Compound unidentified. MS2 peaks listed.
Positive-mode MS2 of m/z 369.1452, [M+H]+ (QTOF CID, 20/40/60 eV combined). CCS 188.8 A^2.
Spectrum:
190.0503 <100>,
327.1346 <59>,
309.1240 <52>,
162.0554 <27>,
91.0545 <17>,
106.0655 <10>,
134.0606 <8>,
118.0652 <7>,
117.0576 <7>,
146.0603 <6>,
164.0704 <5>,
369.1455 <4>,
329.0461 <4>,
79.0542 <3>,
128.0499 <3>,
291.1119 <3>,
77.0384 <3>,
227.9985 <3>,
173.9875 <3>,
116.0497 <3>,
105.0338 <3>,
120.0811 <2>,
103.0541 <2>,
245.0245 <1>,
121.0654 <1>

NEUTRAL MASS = 368.1372
PRECURSOR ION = C20H21N2O5+
FORMULA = C20H20N2O5
RDBE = 12
SMILES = c1c(C(=O)Nc2cccc(CCOC(C)=O)c2)cccc1N1CCOC1=O
NAME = 2-{3-[3-(2-oxo-1,3-oxazolidin-3-yl)benzamido]phenyl}ethyl acetate
